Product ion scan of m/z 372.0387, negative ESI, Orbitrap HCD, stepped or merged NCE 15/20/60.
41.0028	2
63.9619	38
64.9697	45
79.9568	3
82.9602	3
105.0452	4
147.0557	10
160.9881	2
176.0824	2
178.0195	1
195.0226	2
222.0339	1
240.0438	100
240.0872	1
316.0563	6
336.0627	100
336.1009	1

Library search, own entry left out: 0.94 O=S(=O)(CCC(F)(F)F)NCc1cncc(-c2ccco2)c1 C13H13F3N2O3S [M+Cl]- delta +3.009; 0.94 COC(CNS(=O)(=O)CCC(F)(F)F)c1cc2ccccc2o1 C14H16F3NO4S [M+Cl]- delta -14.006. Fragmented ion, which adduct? [M+Cl]-. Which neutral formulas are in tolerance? C9H21ClFN3O3S2 (-1.2 ppm), C17H17ClFNOS (-3.1 ppm), C8H10F3N9OS (+3.5 ppm), C12H14F3N3O3S (-4.4 ppm), C7H12ClF4N7O2 (+4.7 ppm); 48 CHNOPSFCl formulas within 5 ppm. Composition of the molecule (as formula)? C12H14F3N3O3S. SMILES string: Cn1nccc1-c1ccc(CNS(=O)(=O)CCC(F)(F)F)o1.
